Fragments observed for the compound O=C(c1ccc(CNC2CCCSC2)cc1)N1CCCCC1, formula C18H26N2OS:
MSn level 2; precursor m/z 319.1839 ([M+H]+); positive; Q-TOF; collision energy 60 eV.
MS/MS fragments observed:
S [>30%]: [101.042 [C5H9S+]]
M [5-30%]: [67.055 [C5H7+]; 91.055 [C7H7+]]
W [<5%]: [73.011 [C3H5S+]; 65.039 [C5H5+]; 99.026 [C5H7S+]]
CCS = 190.3
